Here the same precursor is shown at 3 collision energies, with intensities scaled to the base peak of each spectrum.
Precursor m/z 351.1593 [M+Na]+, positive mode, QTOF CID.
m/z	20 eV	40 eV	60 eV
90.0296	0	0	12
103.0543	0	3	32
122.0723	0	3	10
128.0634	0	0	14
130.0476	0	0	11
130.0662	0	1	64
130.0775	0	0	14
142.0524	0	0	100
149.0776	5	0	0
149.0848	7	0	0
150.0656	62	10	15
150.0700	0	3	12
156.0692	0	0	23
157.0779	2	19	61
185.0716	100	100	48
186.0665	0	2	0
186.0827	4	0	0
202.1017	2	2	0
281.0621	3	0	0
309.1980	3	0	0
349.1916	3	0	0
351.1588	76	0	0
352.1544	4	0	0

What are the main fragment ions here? 150.0656 C7H8N3O+
MolecularFormula: C15H22F2N4O2
Can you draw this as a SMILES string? Cc1cnc(N2CC(F)CC2CO)nc1N1CC(F)CC1CO
